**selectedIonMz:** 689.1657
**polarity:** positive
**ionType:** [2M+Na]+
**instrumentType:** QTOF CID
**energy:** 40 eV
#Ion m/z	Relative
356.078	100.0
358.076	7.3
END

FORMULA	C16H16ClN3O3
PRECURSOR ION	C32H32Cl2N6NaO6+
